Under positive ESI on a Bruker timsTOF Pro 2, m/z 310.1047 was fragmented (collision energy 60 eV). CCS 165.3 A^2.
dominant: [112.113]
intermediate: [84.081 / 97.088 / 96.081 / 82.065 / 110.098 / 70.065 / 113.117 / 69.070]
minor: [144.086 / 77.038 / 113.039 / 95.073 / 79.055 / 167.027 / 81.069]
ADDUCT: [M+H]+
FORMULA: C14H19N3OS2
SMILES: CN1CCCC(CSc2nc3ccsc3c(=O)n2C)C1
